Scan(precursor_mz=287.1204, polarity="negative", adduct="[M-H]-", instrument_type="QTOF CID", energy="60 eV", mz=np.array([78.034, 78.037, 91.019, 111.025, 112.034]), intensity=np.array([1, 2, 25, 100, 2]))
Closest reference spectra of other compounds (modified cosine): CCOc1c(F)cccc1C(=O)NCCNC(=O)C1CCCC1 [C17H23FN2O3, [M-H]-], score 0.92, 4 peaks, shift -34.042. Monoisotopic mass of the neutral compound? 288.1274. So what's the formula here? C16H17FN2O2. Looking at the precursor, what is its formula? C16H16FN2O2-. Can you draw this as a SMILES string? CC(Oc1cccc(F)c1)C(=O)NC(C)c1ccncc1.
